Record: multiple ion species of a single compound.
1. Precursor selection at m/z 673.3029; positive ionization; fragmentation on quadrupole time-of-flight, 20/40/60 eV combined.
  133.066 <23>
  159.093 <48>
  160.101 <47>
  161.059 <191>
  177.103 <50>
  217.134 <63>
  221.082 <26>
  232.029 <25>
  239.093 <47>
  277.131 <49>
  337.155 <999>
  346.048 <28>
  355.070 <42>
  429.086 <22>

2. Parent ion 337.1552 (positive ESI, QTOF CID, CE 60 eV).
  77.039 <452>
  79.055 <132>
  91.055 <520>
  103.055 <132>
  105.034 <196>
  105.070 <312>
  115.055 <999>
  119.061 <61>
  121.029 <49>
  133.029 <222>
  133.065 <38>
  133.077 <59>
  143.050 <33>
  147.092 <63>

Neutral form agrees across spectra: 336.1478 from 673.3029 as [2M+H]+; 336.1479 from 337.1552 as [M+H]+.
formula: C20H20N2O3
fragments: from the [2M+H]+ precursor, 337.155 C20H21N2O3+, 217.134 C13H17N2O+, 177.103 C10H13N2O+, 161.059 C10H9O2+, 159.093 C10H11N2+
name: 5-(2-cyclopropoxybenzoyl)-1-methyl-2,3,4,5-tetrahydro-1H-1,5-benzodiazepin-2-one
smiles: CN1C(=O)CCN(C(=O)c2ccccc2OC2CC2)c2ccccc21
